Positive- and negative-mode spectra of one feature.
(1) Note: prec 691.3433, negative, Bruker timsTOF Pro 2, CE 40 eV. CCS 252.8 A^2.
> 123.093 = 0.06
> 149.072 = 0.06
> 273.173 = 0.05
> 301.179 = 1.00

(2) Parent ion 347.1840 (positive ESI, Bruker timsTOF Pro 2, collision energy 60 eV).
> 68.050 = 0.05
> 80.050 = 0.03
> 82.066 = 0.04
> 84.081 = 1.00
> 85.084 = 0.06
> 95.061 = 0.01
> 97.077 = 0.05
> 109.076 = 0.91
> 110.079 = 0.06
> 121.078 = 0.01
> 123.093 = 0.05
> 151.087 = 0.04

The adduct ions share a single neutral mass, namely 346.1753 from 691.3433 as [2M-H]-; 346.1767 from 347.1840 as [M+H]+.
Formula	C16H22N6O3
Fragments	from the [M+H]+ precursor, 123.093 C7H11N2+; 109.076 C6H9N2+; 97.077 C5H9N2+; 84.081 C5H10N+; 68.050 C4H6N+
Smiles	c1c(CCC(=O)N2CCCC(n3cc(C(=O)O)nn3)C2)c(C)nn1C
